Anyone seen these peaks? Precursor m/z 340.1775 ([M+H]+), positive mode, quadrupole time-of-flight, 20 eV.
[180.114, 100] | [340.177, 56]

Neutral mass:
339.1695
Molecular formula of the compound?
C18H21N5O2
In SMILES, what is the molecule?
c1(C#N)ccccc1NC(=O)CCN1CCC(c2nc(C)no2)CC1
